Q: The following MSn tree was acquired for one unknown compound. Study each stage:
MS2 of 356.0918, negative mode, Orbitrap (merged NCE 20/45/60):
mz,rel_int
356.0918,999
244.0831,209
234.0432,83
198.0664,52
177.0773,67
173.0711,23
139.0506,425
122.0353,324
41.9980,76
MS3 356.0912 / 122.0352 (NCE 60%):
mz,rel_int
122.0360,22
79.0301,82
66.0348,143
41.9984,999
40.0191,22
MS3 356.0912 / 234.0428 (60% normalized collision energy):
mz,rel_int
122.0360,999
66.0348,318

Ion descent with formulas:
C17H15ClN5O2-, minus C12H11ClN2O gives C5H4N3O-
Q: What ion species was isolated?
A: [M-H]-
Q: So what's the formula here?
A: C17H16ClN5O2
Q: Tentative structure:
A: Cc1cc(NC(=O)c2ccccc2Cl)n(-c2nc(=O)c(C)c(C)[nH]2)n1
